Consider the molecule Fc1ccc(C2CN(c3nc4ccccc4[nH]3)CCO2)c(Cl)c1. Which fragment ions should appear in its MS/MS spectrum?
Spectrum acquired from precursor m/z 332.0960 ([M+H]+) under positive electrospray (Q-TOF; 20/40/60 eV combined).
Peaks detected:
m/z	intensity	Annotation
332.0977	999	C17H16ClFN3O+
160.0877	252
252.0939	201	C15H11FN3+
133.0660	125	C9H9O+
119.0611	116
118.0537	50
251.0862	50
288.0701	35	C15H12ClFN3+
92.0502	35
225.0828	26
